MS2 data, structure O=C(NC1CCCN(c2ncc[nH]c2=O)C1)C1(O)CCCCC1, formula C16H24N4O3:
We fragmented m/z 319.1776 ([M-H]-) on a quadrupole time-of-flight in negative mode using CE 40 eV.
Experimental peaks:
STRONG (over 30%): 319.1779 [C16H23N4O3-]	193.1092 [C9H13N4O-]	178.0989 [C9H12N3O-]	176.0829 [C9H10N3O-]
MEDIUM (5 to 30%): 142.0873 [C7H12NO2-]	110.0358 [C4H4N3O-]	109.0285 [C6H5O2-]	97.0666 [C6H9O-]
